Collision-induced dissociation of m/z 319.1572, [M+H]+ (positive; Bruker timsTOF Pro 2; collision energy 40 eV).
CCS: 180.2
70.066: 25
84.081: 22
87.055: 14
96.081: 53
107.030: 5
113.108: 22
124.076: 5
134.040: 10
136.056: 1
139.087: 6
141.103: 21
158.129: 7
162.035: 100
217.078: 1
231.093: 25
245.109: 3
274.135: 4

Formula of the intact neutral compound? C16H19FN4O2. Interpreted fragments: 231.093 C13H12FN2O+, 162.035 C9H5FNO+, 96.081 C6H10N+, 84.081 C5H10N+, 70.066 C4H8N+. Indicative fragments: 84.081 = tetrahydropyridinium (piperidine type). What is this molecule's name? N-[1-(carbamoylmethyl)piperidin-4-yl]-4-fluoro-1H-indole-2-carboxamide. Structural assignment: NC(=O)CN1CCC(NC(=O)c2cc3c(F)cccc3[nH]2)CC1.
